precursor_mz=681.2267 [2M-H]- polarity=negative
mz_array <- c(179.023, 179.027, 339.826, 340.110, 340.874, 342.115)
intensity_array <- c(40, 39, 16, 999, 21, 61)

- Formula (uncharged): C18H16FN3O3
- Assign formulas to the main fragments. 340.110 C18H15FN3O3-
- Instrument: Bruker timsTOF Pro 2
- Collision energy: stepped 20/40/60 eV
- Collision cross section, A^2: 245.9
